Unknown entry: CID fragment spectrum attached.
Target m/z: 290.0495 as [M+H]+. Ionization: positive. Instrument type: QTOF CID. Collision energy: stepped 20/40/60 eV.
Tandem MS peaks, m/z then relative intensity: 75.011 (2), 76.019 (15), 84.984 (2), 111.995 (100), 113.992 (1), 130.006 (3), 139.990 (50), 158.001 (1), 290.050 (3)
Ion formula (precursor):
C14H10ClFN3O+
For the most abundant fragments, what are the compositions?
139.990 C6H3ClNO+, 111.995 C5H3ClN+, 76.019 C5H2N+
Q: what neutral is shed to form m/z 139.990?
C8H7FN2
Best-fit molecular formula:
C14H9ClFN3O
Detected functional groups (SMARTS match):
amide, nitrile, benzene ring, pyridine, aryl fluoride, aryl chloride
Assigned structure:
CN(C(=O)c1ccc(Cl)cn1)c1ccc(F)cc1C#N
